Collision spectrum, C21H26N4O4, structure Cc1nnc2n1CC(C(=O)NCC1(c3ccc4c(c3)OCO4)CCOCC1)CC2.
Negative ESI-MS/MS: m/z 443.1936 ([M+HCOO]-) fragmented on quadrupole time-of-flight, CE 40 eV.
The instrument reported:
strong (>30%): 397.1881
medium (5-30%): 136.0883 175.0762 177.0921 205.0868
weak (<5%): 108.0564 145.0659 179.0934 191.0934 193.1093 367.1773
CCS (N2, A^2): 201.4
